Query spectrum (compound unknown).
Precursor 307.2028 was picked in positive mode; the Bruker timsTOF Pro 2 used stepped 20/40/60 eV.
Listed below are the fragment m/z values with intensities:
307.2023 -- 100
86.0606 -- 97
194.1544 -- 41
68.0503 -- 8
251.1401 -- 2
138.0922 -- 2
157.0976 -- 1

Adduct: [M+H]+
Formula: C17H26N2O3
Smiles: CC(C)(C)c1ccc(OCCNC(=O)C2CC(O)CN2)cc1
Name: N-[2-(4-tert-butylphenoxy)ethyl]-4-hydroxypyrrolidine-2-carboxamide
